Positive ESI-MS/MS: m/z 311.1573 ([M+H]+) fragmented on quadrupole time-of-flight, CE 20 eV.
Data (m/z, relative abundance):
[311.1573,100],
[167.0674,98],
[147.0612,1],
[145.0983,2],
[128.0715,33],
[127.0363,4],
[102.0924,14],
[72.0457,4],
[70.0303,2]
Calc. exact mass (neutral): 310.1493. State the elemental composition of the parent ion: C16H21F2N2O2+. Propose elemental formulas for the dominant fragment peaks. 167.0674 C10H9F2+; 128.0715 C6H10NO2+; 127.0363 C7H5F2+; 102.0924 C5H12NO+; 72.0457 C3H6NO+. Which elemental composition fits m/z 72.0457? C3H6NO+. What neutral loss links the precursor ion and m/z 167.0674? C6H12N2O2. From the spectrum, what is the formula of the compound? C16H20F2N2O2. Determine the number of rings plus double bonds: 7. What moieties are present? urea; benzene ring; morpholine; aryl fluoride. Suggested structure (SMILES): C1COCC(C)N1C(=O)NC(c1cc(F)ccc1F)C1CC1. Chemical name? N-[cyclopropyl(2,5-difluorophenyl)methyl]-3-methylmorpholine-4-carboxamide.
